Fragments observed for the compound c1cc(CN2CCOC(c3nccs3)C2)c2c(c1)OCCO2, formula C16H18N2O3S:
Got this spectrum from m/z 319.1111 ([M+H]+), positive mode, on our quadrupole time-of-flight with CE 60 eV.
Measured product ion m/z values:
mass = [65.039, 77.039, 91.055, 93.034, 93.070, 95.050, 103.054, 105.034, 107.049, 121.065, 123.044, 131.050, 134.036, 149.060]
relInt = [6, 100, 33, 4, 19, 3, 30, 55, 10, 14, 11, 8, 2, 85]
assignment = ["C5H5+", "C6H5+", "C7H7+", "C6H5O+", "C7H9+", "C6H7O+", "C8H7+", "C7H5O+", "C7H7O+", "C8H9O+", "C7H7O2+", "C9H7O+", "C8H6O2+", "C9H9O2+"]
